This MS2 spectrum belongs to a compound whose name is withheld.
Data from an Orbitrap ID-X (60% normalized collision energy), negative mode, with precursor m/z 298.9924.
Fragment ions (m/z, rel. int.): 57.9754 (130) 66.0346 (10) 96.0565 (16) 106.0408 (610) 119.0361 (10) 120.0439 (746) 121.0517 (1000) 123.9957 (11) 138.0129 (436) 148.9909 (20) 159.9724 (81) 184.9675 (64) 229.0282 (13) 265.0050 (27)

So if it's [M-H]-, the molecule itself is 298.9924 + 1.0073 = 299.9997 Da.
Only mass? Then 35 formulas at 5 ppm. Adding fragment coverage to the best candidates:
C8H6FN6O2PS +0.7 ppm, 96%
C7H8ClF2N4O3P +2.1 ppm, 95%
C11H10Cl2N4S -2.2 ppm, 100%
C9H8N4O4S2 +3.3 ppm, 94%
C6H7ClF2N6O2S -3.7 ppm, 98%
Most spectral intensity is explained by C11H10Cl2N4S; it sits at -2.2 ppm with RDBE 8.
MS2 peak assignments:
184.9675 C7H3Cl2N2-, loss of C4H6N2S
159.9724 C6H4Cl2N-, loss of C5H5N3S
138.0129 C5H4N3S-, loss of C6H5Cl2N
121.0517 C5H5N4-, loss of C6H4Cl2S
120.0439 C5H4N4-, loss of C6H5Cl2S
106.0408 C5H4N3-, loss of C6H5Cl2NS
57.9754 CNS-, loss of C10H9Cl2N3
Portions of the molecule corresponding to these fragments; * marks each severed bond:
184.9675 *NC(*)Nc1cc(Cl)ccc1Cl
159.9724 *Nc1cc(Cl)ccc1Cl
138.0129 *C1Nc2cc(C)nn2S1
Confirmed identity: N-(2,5-dichlorophenyl)-6-methyl-1,2-dihydropyrazolo[1,5-b][1,2,4]thiadiazol-2-amine, C11H10Cl2N4S, Cc1cc2n(n1)SC(Nc1cc(Cl)ccc1Cl)N2
